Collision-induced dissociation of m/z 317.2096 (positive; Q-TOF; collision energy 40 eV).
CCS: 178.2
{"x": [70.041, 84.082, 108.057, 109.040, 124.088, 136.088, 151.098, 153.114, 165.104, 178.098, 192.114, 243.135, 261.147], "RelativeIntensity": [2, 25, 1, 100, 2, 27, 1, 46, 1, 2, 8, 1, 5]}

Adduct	[M+H]+
Candidate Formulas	C15H28F4O2 (-0.7 ppm), C15H29ClN4O (-2.1 ppm), C16H24N6O (+3.7 ppm), C13H28N6OS (-7.0 ppm); 16 CHNOPSFCl formulas within 10 ppm
Formula	C16H24N6O
Fragments	261.147 C12H17N6O+, 192.114 C10H14N3O+, 153.114 C7H13N4+, 136.088 C7H10N3+, 109.040 C5H5N2O+, 84.082 C5H10N+
Neutral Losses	C4H8 (butene) to 261.147
Diagnostic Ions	84.082 = tetrahydropyridinium (piperidine type)
Rdbe	8
Name	1-(1-tert-butyl-5-methyl-1H-pyrazole-3-carbonyl)-2-(1H-1,2,4-triazol-3-yl)piperidine
Smiles	Cc1cc(C(=O)N2CCCCC2c2nc[nH]n2)nn1C(C)(C)C
